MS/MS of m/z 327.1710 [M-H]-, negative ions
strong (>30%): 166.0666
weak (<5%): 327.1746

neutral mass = 328.1787
formula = C19H24N2O3
fragments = 166.0666 C12H8N-
name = 3-{[3-(9H-carbazol-9-yl)-2-hydroxypropyl]amino}-2-methylpropane-1,2-diol
smiles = CC(O)(CO)CNCC(O)Cn1c2ccccc2c2ccccc21
instrument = Bruker timsTOF Pro 2
collision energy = stepped 20/40/60 eV
ccs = 182.0
